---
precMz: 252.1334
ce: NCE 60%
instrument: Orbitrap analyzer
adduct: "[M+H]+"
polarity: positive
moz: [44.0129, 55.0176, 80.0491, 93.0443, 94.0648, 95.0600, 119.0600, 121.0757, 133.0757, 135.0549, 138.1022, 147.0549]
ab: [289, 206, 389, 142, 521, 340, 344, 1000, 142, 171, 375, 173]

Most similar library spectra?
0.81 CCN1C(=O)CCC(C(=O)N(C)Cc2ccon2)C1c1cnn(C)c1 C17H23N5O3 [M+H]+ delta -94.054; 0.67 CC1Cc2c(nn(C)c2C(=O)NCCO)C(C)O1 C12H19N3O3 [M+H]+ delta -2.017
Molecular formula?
C12H17N3O3
Connectivity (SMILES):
CCN1C(=O)CCC(C(=O)O)C1c1cnn(C)c1
